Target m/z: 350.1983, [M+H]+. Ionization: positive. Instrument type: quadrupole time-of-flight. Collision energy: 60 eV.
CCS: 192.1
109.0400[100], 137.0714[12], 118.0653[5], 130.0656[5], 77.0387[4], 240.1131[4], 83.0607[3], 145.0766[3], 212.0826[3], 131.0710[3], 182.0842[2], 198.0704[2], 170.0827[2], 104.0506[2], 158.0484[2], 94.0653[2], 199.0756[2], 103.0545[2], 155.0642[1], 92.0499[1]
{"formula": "C20H23N5O", "fragments": "240.1131 C14H14N3O+, 137.0714 C7H9N2O+, 109.0400 C5H5N2O+, 83.0607 C4H7N2+, 77.0387 C6H5+", "smiles": "CCn1nc(C)cc1C(=O)Nc1c(C)c(C2CC2)nn1-c1ccccc1", "name": "N-(3-cyclopropyl-4-methyl-1-phenyl-1H-pyrazol-5-yl)-1-ethyl-3-methyl-1H-pyrazole-5-carboxamide"}
